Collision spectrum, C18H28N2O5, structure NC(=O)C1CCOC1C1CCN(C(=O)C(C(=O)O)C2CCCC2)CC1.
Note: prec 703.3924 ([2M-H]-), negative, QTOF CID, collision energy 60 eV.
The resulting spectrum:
- Dominant (30-100%): 307.2041
- Intermediate (5-30%): 197.1297, 234.1872, 277.1934
- Minor (0-5%): 126.0927
CCS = 258.1
